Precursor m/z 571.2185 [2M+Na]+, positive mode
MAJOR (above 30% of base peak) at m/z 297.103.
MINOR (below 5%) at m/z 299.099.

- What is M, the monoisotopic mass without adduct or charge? 274.1140
- So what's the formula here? C15H18N2OS
- MS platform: Bruker timsTOF Pro 2
- Energy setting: 40 eV
- Collision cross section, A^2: 232.3
